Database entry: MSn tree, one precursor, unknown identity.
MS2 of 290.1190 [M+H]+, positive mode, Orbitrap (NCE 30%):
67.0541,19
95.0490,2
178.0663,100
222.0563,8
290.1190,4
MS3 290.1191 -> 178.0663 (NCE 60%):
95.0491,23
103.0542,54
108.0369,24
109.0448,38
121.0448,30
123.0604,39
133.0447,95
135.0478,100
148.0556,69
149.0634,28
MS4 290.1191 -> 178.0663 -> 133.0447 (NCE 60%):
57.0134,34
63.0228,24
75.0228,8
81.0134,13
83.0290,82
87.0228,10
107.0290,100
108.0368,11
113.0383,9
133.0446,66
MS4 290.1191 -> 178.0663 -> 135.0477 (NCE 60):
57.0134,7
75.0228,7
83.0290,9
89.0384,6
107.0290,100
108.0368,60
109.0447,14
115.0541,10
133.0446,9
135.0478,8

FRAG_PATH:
C16H17FNO3+ -(C6H8O2)-> C10H9FNO+ -(CH3NO)-> C9H6F+
C16H17FNO3+ -(C6H8O2)-> C10H9FNO+ -(C2H3O)-> C8H6FN+
Q: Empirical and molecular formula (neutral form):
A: C16H16FNO3
Q: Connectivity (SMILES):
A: O=C(O)c1ccc(F)c2c1CN(C(=O)C1CC=CC1)CC2
